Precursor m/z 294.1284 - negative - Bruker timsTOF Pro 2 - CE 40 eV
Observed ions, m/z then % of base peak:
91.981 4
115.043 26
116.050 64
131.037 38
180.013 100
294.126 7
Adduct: [M-H]-
Formula: C14H21N3O2S
Smiles: CCC(N)(CC)CNS(=O)(=O)c1ccc(CC#N)cc1
